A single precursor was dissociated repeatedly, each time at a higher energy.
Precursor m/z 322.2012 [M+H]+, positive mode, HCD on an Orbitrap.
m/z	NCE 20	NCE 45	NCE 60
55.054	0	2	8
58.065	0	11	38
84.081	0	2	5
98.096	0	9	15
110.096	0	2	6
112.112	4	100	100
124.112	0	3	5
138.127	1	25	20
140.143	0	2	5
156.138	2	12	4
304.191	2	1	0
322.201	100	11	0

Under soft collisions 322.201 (C18H28NO4+) leads; under hard collisions 112.112 (C7H14N+) leads.
Fragments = 156.138 C9H18NO+; 138.127 C9H16N+; 112.112 C7H14N+; 98.096 C6H12N+; 58.065 C3H8N+
Formula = C18H27NO4
Smiles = COc1cc(C(C)=O)ccc1OCC(O)CN1CCCCCC1
